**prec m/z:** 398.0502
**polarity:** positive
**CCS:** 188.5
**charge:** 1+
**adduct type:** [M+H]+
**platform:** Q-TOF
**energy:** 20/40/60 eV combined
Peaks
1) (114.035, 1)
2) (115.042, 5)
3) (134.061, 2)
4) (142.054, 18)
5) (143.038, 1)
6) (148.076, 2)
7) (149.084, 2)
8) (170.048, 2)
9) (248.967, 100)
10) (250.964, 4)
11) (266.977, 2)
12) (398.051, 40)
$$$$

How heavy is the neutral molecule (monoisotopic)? 397.0426. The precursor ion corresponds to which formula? C19H17BrN3O2+. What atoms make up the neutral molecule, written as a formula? C19H16BrN3O2. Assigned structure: COc1ccc2c(c1)CCN2C(=O)c1ccn(-c2cccc(Br)c2)n1. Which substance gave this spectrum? 1-[1-(3-bromophenyl)-1H-pyrazole-3-carbonyl]-5-methoxy-2,3-dihydro-1H-indole.
